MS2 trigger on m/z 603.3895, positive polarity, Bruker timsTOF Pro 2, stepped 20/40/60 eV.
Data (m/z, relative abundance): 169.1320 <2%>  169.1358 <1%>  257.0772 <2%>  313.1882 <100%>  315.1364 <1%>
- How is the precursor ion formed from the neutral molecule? [2M+Na]+
- Give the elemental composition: C17H26N2O2
- Assigned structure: C(CCC(=O)N1CCCC(N)C1)Oc1ccc(C)c(C)c1
